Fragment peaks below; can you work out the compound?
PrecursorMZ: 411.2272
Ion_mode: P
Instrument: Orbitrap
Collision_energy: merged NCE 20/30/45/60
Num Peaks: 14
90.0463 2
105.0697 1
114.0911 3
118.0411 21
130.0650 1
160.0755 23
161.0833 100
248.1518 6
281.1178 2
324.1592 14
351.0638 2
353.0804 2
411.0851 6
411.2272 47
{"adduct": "[M+H]+", "formula": "C24H30N2O4", "smiles": "CC1(C)Cc2cccc(OCc3ccc(C(=O)NCCN4CCOCC4)cc3)c2O1"}
